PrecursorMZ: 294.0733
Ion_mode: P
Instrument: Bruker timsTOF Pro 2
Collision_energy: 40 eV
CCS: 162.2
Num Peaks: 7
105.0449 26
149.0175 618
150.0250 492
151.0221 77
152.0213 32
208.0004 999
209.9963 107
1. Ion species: [M+H]+
2. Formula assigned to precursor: C13H16N3OS2+
3. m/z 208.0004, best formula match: C8H6N3S2+
4. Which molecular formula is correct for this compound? C13H15N3OS2
5. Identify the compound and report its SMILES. CC(C)(CO)CSc1nnc2sc3ccccc3n12
